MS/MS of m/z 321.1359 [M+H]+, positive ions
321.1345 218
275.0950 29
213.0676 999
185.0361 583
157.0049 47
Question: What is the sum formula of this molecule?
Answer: C17H21ClN2O2
Question: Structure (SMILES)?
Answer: CCOc1cc(CNCc2ccccn2)cc(Cl)c1OCC
Question: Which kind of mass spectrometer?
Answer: Orbitrap ID-X
Question: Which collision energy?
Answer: 20% (normalized)
